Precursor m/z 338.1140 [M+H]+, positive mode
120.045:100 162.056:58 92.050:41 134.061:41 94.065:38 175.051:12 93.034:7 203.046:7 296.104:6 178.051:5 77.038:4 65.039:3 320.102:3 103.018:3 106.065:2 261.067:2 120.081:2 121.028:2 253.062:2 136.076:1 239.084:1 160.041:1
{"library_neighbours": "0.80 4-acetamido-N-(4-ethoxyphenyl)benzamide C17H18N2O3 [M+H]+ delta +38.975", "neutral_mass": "337.1063", "formula": "C18H15N3O4", "diagnostic_ions": "77.038 = phenyl", "smiles": "O=C1c2cc(NC(=O)c3cccc(NC(C)=O)c3)ccc2C(=O)N1C", "name": "3-acetamido-N-(2-methyl-1,3-dioxo-2,3-dihydro-1H-isoindol-5-yl)benzamide", "instrument": "Bruker timsTOF Pro 2", "collision_energy": "40 eV", "ccs": "174.3"}
